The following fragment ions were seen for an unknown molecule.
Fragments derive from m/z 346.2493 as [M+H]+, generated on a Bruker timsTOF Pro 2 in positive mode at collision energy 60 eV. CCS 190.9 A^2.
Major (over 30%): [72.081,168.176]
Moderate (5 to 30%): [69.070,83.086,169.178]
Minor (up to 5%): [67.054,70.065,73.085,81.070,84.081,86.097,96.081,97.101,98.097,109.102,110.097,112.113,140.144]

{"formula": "C20H31N3O2", "smiles": "CNC(=O)c1cccc(NC(=O)C(C)N2CCCC(C(C)C)CC2)c1"}
